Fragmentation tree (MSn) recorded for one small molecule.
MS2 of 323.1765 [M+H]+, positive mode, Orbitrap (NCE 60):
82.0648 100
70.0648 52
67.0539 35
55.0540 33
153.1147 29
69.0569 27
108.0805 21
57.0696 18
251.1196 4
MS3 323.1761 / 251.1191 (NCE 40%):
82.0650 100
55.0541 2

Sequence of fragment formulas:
C17H24FN2O3+, minus C4H8O gives C13H16FN2O2+
Question: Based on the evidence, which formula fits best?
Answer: C17H23FN2O3
Question: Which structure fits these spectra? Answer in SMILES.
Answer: O=C(COc1ccc(F)cc1)NC1CCN(C2CCOCC2)C1
